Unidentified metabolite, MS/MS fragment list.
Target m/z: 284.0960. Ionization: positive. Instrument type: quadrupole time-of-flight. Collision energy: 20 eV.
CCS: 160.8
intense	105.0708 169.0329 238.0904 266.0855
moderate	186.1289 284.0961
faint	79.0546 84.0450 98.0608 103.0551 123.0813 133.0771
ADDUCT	[M+H]+
FORMULA	C13H17NO4S
SMILES	CCc1cccc(S(=O)(=O)N2CCC(C(=O)O)C2)c1
